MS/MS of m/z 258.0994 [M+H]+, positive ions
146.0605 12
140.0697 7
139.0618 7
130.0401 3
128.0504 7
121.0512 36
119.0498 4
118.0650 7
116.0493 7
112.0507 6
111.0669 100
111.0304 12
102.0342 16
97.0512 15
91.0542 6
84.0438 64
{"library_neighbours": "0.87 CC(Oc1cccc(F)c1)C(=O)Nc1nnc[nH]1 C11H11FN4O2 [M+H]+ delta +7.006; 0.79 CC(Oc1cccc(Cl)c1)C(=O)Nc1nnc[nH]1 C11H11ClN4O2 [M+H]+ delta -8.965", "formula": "C12H11N5O2", "fragments": "121.0512 C5H5N4+; 111.0669 C4H7N4+; 102.0342 C7H4N+", "smiles": "CC(Oc1ccc(C#N)cc1)C(=O)Nc1nnc[nH]1", "instrument": "Bruker timsTOF Pro 2", "collision_energy": "40 eV", "ccs": "170.3"}
